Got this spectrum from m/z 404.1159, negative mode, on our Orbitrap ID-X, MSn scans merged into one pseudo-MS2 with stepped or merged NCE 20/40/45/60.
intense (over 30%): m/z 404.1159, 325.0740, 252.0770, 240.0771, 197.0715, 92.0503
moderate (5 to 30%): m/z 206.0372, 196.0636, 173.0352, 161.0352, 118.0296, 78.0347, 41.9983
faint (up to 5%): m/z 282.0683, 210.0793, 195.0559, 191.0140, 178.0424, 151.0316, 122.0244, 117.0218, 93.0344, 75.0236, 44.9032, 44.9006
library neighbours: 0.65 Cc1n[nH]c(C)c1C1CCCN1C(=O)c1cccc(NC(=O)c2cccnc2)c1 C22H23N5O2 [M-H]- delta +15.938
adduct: [M-H]-
formula: C23H20ClN3O2
smiles: O=C(NCC1(c2ccc(Cl)cc2)CC1)c1ccc(NC(=O)c2ccncc2)cc1
